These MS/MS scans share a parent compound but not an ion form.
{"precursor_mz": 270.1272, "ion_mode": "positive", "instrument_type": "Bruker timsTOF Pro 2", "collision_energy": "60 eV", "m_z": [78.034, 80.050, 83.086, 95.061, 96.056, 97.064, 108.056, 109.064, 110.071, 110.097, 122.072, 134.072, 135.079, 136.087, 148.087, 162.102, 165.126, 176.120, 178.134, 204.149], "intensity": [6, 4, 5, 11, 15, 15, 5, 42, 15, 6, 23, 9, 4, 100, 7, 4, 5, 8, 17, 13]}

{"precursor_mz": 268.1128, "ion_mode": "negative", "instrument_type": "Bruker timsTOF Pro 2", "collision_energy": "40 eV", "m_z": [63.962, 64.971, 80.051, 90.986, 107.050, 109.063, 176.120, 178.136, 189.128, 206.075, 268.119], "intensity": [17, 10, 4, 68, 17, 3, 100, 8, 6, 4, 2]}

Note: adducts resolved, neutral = 269.1199 from 270.1272 as [M+H]+; 269.1201 from 268.1128 as [M-H]-.
Deduce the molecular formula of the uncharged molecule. C12H19N3O2S. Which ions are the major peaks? from the [M+H]+ precursor, 178.134 C10H16N3+, 136.087 C7H10N3+, 122.072 C6H8N3+, 110.071 C5H8N3+, 96.056 C4H6N3+. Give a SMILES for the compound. C1CS(=O)(=O)CCc2nnc(CC3CCCC3)n21.
